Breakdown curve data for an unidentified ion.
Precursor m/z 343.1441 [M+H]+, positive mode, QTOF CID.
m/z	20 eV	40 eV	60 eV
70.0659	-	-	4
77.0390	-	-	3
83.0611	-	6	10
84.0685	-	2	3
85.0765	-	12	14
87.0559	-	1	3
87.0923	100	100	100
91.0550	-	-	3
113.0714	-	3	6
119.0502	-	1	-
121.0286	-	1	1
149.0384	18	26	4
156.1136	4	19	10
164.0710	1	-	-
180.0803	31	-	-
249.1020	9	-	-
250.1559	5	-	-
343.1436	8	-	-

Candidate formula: C14H22N4O4S. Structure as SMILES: C1CN(S(=O)(=O)NC)CCN1C(=O)NCCOc1ccccc1. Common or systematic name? 4-(methylsulfamoyl)-N-(2-phenoxyethyl)piperazine-1-carboxamide.
